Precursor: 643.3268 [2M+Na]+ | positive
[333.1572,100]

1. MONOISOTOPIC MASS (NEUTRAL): 310.1681
2. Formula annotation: C19H22N2O2
3. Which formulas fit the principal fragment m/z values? 333.1572 C19H22N2NaO2+
4. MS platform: Bruker timsTOF Pro 2
5. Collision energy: 60 eV
6. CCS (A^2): 252.4
